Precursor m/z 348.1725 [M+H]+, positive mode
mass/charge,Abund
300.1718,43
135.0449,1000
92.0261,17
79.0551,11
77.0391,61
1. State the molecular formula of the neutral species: C18H22FN3O3
2. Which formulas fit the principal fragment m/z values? 77.0391 C6H5+
3. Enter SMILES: COc1ccccc1-c1nc(C2CCN(C(=O)C(C)(C)F)CC2)no1
4. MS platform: Bruker timsTOF Pro 2
5. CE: 40 eV
6. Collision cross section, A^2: 172.9
